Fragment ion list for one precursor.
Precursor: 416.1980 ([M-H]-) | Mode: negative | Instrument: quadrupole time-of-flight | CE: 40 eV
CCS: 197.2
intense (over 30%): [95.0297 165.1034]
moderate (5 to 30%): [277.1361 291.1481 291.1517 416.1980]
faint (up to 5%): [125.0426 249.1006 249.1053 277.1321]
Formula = C22H28FN3O4
Groups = amide; lactam; methoxy; benzene ring; piperidine; aryl fluoride
Smiles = COc1ccc(F)cc1C(=O)NC1CN(C(=O)CC2CCNC2=O)CCC12CCC2
